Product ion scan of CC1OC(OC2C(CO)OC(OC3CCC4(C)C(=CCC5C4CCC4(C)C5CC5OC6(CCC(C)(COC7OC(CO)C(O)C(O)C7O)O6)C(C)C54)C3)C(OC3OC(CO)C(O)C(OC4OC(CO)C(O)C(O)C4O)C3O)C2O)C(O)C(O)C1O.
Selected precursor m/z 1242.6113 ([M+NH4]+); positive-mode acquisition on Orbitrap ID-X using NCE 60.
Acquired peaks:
<pre>
- 85.0281 97 [C4H5O2+]
- 157.1014 100
- 253.1944 93
</pre>
